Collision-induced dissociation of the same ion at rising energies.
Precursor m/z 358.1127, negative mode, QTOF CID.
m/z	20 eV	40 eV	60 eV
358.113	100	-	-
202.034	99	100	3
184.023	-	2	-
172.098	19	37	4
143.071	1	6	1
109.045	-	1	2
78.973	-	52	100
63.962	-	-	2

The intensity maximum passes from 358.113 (C16H21FNO5S-) at low energy to 78.973 (HNO2S-) at high energy.
Ion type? [M-H]-. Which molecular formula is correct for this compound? C16H22FNO5S. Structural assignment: C1CC(C(CNS(=O)(=O)Cc2ccc(C)c(F)c2)C(=O)O)CCO1.
